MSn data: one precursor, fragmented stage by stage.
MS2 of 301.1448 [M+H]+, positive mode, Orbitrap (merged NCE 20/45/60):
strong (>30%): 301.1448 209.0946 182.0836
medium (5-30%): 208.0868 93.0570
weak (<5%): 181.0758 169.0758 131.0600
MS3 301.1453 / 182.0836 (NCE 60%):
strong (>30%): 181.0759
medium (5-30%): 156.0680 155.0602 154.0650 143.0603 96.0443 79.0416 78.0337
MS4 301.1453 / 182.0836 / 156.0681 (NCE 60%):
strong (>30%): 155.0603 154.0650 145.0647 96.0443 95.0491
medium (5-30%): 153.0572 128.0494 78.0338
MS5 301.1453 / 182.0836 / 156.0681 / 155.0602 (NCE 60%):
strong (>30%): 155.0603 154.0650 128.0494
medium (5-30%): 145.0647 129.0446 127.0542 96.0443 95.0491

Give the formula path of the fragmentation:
C19H17N4+, minus C7H7N2 gives C12H10N2+, minus C2H2 gives C10H8N2+, minus H gives C10H7N2+
- Predicted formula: C19H16N4
- Which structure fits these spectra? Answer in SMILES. c1(-c2ccc(NCc3cccnc3)cc2)cn2ccccc2n1
